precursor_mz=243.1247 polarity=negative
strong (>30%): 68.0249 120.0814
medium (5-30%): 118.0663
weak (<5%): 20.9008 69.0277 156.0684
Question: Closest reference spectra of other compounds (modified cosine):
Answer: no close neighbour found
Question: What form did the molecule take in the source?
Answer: [M-H]-
Question: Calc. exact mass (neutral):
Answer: 244.1324
Question: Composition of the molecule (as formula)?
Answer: C13H16N4O
Question: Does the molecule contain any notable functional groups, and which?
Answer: amide, benzene ring
Question: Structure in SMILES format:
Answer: n1(C(C)C(=O)Nc2ccc(C)c(C)c2)cncn1
Question: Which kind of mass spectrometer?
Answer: Bruker timsTOF Pro 2
Question: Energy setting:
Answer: 60 eV
Question: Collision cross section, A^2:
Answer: 183.2
